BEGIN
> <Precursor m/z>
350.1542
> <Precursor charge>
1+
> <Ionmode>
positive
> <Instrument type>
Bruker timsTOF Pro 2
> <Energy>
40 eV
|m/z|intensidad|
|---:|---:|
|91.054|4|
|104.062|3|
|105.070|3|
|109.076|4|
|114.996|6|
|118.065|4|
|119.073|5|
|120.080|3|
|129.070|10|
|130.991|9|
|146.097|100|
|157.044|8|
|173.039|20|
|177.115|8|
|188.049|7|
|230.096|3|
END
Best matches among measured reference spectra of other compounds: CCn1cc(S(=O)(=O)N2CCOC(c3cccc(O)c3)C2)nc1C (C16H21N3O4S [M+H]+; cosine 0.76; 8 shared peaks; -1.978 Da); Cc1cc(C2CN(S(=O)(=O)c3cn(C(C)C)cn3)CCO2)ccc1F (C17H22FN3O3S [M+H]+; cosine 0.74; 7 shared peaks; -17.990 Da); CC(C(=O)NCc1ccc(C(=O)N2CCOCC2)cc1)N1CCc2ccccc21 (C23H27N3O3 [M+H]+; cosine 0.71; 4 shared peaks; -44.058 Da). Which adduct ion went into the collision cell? [M+H]+. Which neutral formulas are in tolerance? C25H19NO (+0.7 ppm), C17H23N3O3S (+2.6 ppm), C20H19F4N (+4.5 ppm), C15H20FN7S (-4.5 ppm), C14H24F5NOS (-8.5 ppm); 61 CHNOPSFCl formulas within 10 ppm. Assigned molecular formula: C17H23N3O3S. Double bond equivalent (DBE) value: 8. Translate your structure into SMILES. C1(c2ccccc2)CN(S(=O)(=O)c2cn(C(C)C)cn2)C(C)CO1. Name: 5-methyl-2-phenyl-4-{[1-(propan-2-yl)-1H-imidazol-4-yl]sulfonyl}morpholine.
